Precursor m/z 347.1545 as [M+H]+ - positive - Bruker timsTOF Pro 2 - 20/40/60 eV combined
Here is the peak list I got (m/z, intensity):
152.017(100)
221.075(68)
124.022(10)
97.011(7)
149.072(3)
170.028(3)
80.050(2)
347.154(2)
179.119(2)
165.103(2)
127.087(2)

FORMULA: C17H22N4O2S
RDBE: 9
SMILES: COc1c(C2CCCN2C(=O)c2csc(C3CC3)n2)c(C)nn1C
